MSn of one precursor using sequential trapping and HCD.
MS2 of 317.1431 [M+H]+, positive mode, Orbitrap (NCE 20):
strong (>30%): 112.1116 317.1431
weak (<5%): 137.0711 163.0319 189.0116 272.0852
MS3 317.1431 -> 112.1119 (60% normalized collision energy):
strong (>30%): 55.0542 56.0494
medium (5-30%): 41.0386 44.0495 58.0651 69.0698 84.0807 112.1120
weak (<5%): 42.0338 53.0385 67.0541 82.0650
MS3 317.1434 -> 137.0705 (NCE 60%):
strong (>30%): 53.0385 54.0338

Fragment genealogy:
C16H21N4OS+ -(C9H7N3OS)-> C7H14N+
C16H21N4OS+ -(C9H12N2S)-> C7H9N2O+
1. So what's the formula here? C16H20N4OS
2. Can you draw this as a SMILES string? CCN1CCC(NC(=O)c2cnc(-c3ccccn3)s2)CC1
